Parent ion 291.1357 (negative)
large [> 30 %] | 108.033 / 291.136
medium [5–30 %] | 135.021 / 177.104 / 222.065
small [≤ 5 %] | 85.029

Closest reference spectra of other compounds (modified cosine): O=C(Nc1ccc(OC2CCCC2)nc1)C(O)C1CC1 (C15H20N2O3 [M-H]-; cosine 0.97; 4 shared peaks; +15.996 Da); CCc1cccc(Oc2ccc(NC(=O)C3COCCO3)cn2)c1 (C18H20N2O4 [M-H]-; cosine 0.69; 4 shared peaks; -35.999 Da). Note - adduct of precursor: [M-H]-. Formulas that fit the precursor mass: C12H21FN2O5 (-1.6 ppm), C16H16N6 (-2.3 ppm), C15H20N2O4 (+2.3 ppm), C13H22F2N2OS (+3.0 ppm), C16H21FN2S (+6.9 ppm); 23 CHNOPSFCl formulas within 10 ppm. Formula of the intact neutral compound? C15H20N2O4. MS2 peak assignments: 222.065 C10H10N2O4-; 177.104 C10H13N2O-; 135.021 C6H3N2O2-; 108.033 C5H4N2O-. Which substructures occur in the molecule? amide, alcohol, pyridine. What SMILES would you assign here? O=C(Nc1ccc(OC2CCCC2)nc1)C1(O)CCOC1. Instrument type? Bruker timsTOF Pro 2. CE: stepped 20/40/60 eV. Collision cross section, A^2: 178.6.
